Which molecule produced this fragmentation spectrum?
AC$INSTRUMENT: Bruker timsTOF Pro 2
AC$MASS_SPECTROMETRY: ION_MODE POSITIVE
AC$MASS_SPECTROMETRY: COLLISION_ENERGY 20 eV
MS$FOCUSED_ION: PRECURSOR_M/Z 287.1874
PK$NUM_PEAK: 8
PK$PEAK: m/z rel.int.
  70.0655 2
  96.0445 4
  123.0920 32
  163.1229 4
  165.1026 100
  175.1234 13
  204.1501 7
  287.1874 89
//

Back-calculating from [M+H]+, 287.1874 - 1.0073 yields a neutral mass of 286.1801 Da.
Neutral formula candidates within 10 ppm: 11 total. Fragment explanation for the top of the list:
C13H23FN4O2 -1.3 ppm, 85%
C16H22N4O +2.7 ppm, 98%
C14H27N2O2P -3.1 ppm, 85%
C13H26N4OS -9.1 ppm, 85%
Fragment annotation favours C16H22N4O, with a +2.7 ppm error and RDBE of 8.
Working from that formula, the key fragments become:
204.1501 C12H18N3+, loss of C4H5NO
175.1234 C11H15N2+, loss of C5H8N2O
165.1026 C9H13N2O+, loss of C7H10N2
163.1229 C10H15N2+, loss of C6H8N2O
123.0920 C7H11N2+, loss of C9H12N2O
The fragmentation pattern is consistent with N1(Cc2ncc(C)o2)CCCC1c1nc2c([nH]1)CCCC2, formula C16H22N4O.
